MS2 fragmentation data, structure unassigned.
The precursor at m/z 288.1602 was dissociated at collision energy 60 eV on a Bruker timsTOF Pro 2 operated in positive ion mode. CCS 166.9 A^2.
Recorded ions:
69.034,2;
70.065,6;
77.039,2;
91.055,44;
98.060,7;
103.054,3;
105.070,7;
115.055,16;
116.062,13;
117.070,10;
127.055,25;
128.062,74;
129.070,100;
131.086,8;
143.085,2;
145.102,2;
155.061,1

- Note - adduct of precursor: [M+H]+
- Enter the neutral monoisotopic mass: 287.1521
- Which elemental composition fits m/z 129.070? C10H9+
- What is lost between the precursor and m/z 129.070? C7H13NO3
- Formula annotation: C17H21NO3
- Identify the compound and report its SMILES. O=C(O)C1CCN(C(=O)CC2CCc3ccccc3C2)C1
